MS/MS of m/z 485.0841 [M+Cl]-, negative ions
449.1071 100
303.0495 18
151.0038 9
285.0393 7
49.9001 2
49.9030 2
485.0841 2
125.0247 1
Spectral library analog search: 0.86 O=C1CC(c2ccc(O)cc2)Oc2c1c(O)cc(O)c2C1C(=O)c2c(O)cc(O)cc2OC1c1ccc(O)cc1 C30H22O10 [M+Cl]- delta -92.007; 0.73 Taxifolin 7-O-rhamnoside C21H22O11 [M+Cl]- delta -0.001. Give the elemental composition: C21H22O11. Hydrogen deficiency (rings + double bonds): 11. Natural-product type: Shikimates and Phenylpropanoids > Flavonoids > Dihydroflavonols. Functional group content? ketone, phenol, alcohol, glycoside, benzene ring. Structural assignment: C1(OC2OC(C)C(O)C(O)C2O)C(=O)c2c(O)cc(O)cc2OC1c1ccc(O)c(O)c1. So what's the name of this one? Astilbin. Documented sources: Smilax glabra, Vitis vinifera, Hypericum perforatum, Engelhardia roxburghiana and others. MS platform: Orbitrap ID-X. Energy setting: NCE 15.
